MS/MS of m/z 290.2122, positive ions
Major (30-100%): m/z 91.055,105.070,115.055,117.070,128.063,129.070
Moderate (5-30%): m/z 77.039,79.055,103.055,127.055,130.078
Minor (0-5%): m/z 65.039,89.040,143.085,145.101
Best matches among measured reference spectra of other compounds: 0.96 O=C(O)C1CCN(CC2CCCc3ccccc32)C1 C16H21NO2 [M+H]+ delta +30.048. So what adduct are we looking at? [M+H]+. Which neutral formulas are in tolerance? C18H27NO2 (+2.6 ppm), C11H24FN7O (+7.9 ppm), C15H31NO2S (-9.1 ppm); 7 CHNOPSFCl formulas within 10 ppm. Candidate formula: C18H27NO2. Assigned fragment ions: 129.070 C10H9+; 117.070 C9H9+; 115.055 C9H7+; 105.070 C8H9+; 91.055 C7H7+. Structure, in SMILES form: C1CC(CO)(CNC2CC(C)(c3ccccc3)C2)CCO1. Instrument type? Bruker timsTOF Pro 2. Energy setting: 60 eV. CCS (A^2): 169.4.
